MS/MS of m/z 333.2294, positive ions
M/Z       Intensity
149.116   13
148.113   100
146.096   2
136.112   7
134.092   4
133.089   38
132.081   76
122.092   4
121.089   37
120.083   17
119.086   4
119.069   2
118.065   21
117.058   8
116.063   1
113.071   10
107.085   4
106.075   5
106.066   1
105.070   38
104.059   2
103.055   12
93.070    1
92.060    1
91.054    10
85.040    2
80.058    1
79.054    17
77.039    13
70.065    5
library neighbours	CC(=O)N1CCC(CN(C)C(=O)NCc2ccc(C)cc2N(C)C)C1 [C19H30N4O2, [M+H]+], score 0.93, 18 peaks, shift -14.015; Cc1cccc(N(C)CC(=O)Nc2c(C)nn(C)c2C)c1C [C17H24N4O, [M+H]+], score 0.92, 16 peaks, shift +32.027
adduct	[M+H]+
formula	C18H28N4O2
fragments	148.113 C10H14N+, 132.081 C9H10N+, 121.089 C8H11N+, 120.083 C8H10N+, 118.065 C8H8N+, 105.070 C8H9+, 103.055 C8H7+, 77.039 C6H5+
diagnostic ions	91.054 = benzyl/tropylium; 77.039 = phenyl
smiles	CCC(=O)N1CCC(NC(=O)NCc2ccc(C)cc2N(C)C)C1
instrument	Bruker timsTOF Pro 2
collision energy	60 eV
ccs	177.9
